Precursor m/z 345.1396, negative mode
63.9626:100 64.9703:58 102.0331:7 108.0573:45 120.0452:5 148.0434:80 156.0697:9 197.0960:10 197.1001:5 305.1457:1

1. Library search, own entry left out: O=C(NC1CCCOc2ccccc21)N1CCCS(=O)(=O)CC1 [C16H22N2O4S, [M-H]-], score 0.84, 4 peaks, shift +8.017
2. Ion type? [M-H]-
3. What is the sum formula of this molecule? C17H22N4O2S
4. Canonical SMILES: Cc1nccc(NCc2cccc(S(=O)(=O)N3CCCCC3)c2)n1
5. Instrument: Bruker timsTOF Pro 2
6. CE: 60 eV
7. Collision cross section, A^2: 174.8
